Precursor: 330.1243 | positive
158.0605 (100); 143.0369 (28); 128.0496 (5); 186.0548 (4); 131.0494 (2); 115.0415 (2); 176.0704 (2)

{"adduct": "[M+H]+", "candidate_formulas": "C9H17F6N3O3 (-1.2 ppm), C20H15N3O2 (+1.8 ppm), C12H19F4N3OS (-4.5 ppm), C14H20ClN3O4 (+8.5 ppm); 56 CHNOPSFCl formulas within 10 ppm", "formula": "C20H15N3O2", "fragments": "186.0548 C11H8NO2+, 158.0605 C10H8NO+, 143.0369 C9H5NO+, 128.0496 C9H6N+", "smiles": "COc1nc(C(=O)Nc2ccc3ccccc3n2)cc2ccccc12", "instrument": "Bruker timsTOF Pro 2", "collision_energy": "40 eV", "ccs": "175.8"}
